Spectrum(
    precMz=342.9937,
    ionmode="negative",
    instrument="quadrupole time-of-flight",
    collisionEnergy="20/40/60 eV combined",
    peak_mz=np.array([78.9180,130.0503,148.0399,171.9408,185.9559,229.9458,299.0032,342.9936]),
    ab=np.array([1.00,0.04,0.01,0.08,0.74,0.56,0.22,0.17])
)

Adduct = [M-H]-
Formula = C12H13BrN2O5
Smiles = O=C(O)C1COCCN1C(=O)Cn1cc(Br)ccc1=O
